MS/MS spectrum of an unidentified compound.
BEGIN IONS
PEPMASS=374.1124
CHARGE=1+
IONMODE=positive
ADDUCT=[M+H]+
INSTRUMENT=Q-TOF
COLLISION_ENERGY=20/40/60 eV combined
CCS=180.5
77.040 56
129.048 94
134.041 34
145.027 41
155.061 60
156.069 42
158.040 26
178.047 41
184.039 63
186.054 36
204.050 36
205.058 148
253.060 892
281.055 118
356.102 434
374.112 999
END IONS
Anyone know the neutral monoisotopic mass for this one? 373.1038
Parent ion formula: C19H15F3N3O2+
Neutral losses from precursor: H2O (water) to 356.102
Empirical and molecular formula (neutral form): C19H14F3N3O2
Ring/double-bond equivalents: 13
Structure, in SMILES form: C(F)(F)(F)c1ccccc1-n1nc(C(=O)Nc2ccccc2)c(=O)cc1C
